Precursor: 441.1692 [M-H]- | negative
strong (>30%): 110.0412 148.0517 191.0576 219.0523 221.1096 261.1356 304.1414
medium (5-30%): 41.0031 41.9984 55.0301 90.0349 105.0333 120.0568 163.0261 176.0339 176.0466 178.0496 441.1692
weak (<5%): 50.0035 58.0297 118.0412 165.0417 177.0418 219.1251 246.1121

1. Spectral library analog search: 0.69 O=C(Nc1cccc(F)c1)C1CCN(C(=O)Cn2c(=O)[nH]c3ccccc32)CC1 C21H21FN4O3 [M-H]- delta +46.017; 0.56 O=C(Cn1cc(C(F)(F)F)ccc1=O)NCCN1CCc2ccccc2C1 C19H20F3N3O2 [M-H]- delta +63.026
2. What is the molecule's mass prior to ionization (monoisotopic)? 442.1765
3. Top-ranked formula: C21H23FN6O4
4. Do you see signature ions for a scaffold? 41.9984 = cyanate
5. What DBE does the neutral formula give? 13
6. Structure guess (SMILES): Cn1c(=O)[nH]c(=O)c2[nH]c(CCC(=O)N3CCC(C(=O)Nc4cccc(F)c4)CC3)nc21
7. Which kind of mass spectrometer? Orbitrap ID-X, MSn scans merged into one pseudo-MS2
8. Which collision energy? merged NCE 20/40/45/60
